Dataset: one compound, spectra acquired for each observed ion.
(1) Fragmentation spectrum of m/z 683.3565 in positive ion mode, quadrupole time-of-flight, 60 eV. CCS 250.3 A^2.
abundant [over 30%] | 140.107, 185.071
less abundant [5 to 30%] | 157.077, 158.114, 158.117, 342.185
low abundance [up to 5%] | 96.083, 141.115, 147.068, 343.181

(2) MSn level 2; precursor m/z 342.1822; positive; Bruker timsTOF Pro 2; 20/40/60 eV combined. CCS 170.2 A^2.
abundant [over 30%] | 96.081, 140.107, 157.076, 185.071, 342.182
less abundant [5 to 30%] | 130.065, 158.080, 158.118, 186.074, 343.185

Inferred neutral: 341.1746 from 683.3565 as [2M+H]+, 341.1749 from 342.1822 as [M+H]+
formula	C19H23N3O3
fragments	from the [M+H]+ precursor, 185.071 C11H9N2O+; 158.118 C8H16NO2+; 157.076 C10H9N2+; 140.107 C8H14NO+; 96.081 C6H10N+
smiles	C1CCN(C(=O)Cc2ccc(-n3cccn3)cc2)CC1CCC(=O)O
